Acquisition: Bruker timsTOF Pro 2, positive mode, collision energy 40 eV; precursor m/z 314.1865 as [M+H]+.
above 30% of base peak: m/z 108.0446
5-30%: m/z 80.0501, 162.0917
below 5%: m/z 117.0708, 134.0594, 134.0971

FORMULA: C18H23N3O2
SMILES: COc1cc(C(C)NCc2ccc(OCC3CC3)nc2)ccn1
NAME: {[6-(cyclopropylmethoxy)pyridin-3-yl]methyl}[1-(2-methoxypyridin-4-yl)ethyl]amine
